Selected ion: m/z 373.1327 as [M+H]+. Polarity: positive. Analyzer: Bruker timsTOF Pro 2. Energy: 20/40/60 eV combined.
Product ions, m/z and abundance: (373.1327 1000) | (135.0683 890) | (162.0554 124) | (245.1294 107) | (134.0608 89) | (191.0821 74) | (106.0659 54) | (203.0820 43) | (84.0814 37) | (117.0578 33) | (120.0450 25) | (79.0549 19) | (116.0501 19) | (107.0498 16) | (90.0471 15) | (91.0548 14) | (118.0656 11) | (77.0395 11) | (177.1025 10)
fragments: 245.1294 C14H17N2O2+, 162.0554 C9H8NO2+, 134.0608 C8H8NO+
diagnostic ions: 84.0814 = tetrahydropyridinium (piperidine type)
formula: C20H21ClN2O3
rdbe: 11
groups: amide; benzene ring; pyridine; piperidine; aryl chloride
smiles: O=C(c1cc(C2CC2)[nH]c(=O)c1)N1CCC(Oc2ccccc2Cl)CC1
name: 4-[4-(2-chlorophenoxy)piperidine-1-carbonyl]-6-cyclopropyl-1,2-dihydropyridin-2-one
